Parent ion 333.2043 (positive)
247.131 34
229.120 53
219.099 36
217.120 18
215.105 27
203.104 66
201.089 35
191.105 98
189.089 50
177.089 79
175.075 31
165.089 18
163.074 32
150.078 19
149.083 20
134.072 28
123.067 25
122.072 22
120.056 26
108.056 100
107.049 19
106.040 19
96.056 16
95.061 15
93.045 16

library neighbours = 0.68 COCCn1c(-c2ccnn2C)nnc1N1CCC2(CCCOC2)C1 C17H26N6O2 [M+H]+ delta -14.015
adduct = [M+H]+
neutral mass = 332.1961
formula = C16H24N6O2
name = 8-[4-(2-methoxyethyl)-5-(1-methyl-1H-pyrazol-5-yl)-4H-1,2,4-triazol-3-yl]-5-oxa-8-azaspiro[3.5]nonane
smiles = COCCn1c(-c2ccnn2C)nnc1N1CCOC2(CCC2)C1
instrument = Bruker timsTOF Pro 2
collision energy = 60 eV
ccs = 177.8
